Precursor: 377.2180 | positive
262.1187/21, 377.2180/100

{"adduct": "[M+H]+", "candidate_formulas": "C19H28N4O4 (-0.9 ppm), C10H30FN8O4P (-1.2 ppm), C21H35Cl2F (+2.0 ppm), C18H32O8 (+2.7 ppm); 23 CHNOPSFCl formulas within 5 ppm", "formula": "C19H28N4O4", "precursor_ion": "C19H29N4O4+", "rdbe": "8", "groups": "amide, tertiary amine, pyridine, morpholine, pyrrolidine", "smiles": "CC1CN(CC2CCCN2C(=O)CNC(=O)c2ncccc2O)CC(C)O1", "instrument": "Orbitrap ID-X", "collision_energy": "20% (normalized)"}
